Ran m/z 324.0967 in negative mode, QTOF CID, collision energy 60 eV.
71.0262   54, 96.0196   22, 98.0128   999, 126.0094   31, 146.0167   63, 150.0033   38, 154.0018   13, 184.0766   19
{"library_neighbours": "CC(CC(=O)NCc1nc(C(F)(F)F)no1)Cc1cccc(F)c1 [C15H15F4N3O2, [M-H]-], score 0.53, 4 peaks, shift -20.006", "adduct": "[M-H]-", "neutral_mass": "325.1038", "formula": "C15H14F3N3O2", "rdbe": "9", "smiles": "O=C(NCc1nc(C(F)(F)F)no1)C1CCCc2ccccc21"}
